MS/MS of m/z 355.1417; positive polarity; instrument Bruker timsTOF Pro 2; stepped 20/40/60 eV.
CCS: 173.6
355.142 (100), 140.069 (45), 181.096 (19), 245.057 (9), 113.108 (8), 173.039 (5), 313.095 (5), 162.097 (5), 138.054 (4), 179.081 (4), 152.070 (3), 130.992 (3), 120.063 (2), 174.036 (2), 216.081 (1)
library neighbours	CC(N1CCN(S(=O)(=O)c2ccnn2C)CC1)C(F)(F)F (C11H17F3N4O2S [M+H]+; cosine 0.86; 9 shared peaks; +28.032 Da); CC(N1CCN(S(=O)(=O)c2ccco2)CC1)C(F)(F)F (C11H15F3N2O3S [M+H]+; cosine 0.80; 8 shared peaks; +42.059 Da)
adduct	[M+H]+
neutral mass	354.1337
candidate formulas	C13H21F3N4O2S (+2.0 ppm), C16H15FN8O (-2.4 ppm), C18H19ClN6 (-4.4 ppm); 77 CHNOPSFCl formulas within 10 ppm
formula	C13H21F3N4O2S
precursor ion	C13H22F3N4O2S+
fragments	313.095 C10H16F3N4O2S+; 245.057 C7H12F3N2O2S+; 181.096 C7H12F3N2+; 140.069 C5H9F3N+; 138.054 C5H7F3N+; 113.108 C6H13N2+
smiles	CC(C)n1cnc(S(=O)(=O)N2CCN(C(C)C(F)(F)F)CC2)c1
